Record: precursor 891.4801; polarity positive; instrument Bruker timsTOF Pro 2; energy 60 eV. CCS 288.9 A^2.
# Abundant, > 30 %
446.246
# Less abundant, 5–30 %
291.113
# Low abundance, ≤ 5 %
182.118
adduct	[2M+H]+
formula	C27H31N3O3
fragments	446.246 C27H32N3O3+, 291.113 C18H15N2O2+, 182.118 C10H16NO2+
smiles	COc1ccc(-c2nn(Cc3ccccc3)cc2C(=O)N2CCCC3(CCOCC3)C2)cc1
